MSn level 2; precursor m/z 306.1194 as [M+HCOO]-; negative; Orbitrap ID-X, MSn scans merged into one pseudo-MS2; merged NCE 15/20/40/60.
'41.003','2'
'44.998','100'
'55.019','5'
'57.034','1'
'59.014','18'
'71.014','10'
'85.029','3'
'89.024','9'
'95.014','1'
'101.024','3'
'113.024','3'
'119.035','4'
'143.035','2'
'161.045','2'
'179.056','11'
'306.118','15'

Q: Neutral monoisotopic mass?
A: 261.1212
Q: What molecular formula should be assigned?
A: C11H19NO6
Q: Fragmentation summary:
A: 179.056 C6H11O6-, 119.035 C4H7O4-, 89.024 C3H5O3-, 85.029 C4H5O2-, 71.014 C3H3O2-, 59.014 C2H3O2-, 55.019 C3H3O-, 44.998 CHO2-
Q: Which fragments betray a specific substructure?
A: 113.024 = hexuronic-acid or hexose ring fragment; 59.014 = acetate or sugar cross-ring ion
Q: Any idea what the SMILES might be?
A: CC(C#N)C(C)OC1OC(CO)C(O)C(O)C1O
